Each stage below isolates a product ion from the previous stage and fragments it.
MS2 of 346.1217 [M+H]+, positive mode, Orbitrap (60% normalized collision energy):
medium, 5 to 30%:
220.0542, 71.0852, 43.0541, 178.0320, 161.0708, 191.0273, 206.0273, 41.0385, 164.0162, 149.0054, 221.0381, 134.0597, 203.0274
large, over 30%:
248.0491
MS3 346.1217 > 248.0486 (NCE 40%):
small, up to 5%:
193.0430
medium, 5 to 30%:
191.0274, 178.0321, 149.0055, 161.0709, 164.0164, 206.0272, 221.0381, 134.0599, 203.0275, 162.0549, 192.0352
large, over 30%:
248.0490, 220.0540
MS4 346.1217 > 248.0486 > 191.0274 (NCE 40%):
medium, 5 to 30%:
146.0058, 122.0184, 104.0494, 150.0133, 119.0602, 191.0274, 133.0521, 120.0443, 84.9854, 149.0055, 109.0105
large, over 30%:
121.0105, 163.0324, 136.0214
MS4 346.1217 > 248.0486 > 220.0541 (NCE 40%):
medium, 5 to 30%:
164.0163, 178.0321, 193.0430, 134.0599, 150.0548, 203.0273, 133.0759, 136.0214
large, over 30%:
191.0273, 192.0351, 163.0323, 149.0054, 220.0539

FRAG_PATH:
C17H20N3O3S+ -(C6H10O)-> C11H10N3O2S+ -(C2H3NO)-> C9H7N2OS+
C17H20N3O3S+ -(C6H10O)-> C11H10N3O2S+ -(CO)-> C10H10N3OS+
1. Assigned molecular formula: C17H19N3O3S
2. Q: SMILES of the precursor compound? CCC(CC)C(=O)Nc1nc(-c2ccc3c(c2)NC(=O)CO3)cs1
